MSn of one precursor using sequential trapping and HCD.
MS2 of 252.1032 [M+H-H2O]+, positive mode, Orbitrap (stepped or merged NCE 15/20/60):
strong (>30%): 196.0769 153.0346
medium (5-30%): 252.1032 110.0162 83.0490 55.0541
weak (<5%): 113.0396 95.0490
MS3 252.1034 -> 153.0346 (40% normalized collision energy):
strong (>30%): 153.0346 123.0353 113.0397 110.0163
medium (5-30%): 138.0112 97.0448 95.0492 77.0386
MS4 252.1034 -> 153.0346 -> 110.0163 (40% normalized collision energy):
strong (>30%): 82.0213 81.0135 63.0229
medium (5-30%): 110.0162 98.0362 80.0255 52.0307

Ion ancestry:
C13H15FNO3+ -(C5H9NO)-> C8H6FO2+ -(C2H3O)-> C6H3FO+
formula: C13H16FNO4
smiles: COc1ccc(C(=O)NC(C)C(C)C(=O)O)c(F)c1
